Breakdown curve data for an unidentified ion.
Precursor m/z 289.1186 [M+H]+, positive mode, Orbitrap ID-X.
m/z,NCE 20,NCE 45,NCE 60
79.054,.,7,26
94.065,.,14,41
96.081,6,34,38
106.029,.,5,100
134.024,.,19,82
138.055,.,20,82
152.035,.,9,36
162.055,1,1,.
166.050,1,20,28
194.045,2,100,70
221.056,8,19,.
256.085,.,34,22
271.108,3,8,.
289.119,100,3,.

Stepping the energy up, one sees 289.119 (C15H17N2O4+) lose its lead to 106.029 (C6H4NO+).
Predicted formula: C15H16N2O4
What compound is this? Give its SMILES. CC=C1CC2C(=O)Nc3cc(O)c(OC)cc3C(=O)N2C1
Chemical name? Oxotomaymycin
